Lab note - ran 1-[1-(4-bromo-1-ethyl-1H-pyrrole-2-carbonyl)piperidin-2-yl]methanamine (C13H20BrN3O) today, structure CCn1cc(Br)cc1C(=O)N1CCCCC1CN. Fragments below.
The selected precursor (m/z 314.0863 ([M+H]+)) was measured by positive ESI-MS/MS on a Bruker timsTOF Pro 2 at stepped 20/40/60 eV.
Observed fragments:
Large (above 30% of base peak): m/z 199.971 [C7H7BrNO+] 297.060 [C13H18BrN2O+] 314.087 [C13H21BrN3O+]
Medium (5-30%): m/z 93.058 [C6H7N+] 98.097 [C6H12N+] 141.103 [C7H13N2O+] 143.945 [C4H3BrN+] 171.940 [C5H3BrNO+] 171.977 [C6H7BrN+]
Small (below 5%): m/z 92.051 [C6H6N+] 181.960 [C7H5BrN+]
CCS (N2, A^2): 170.0
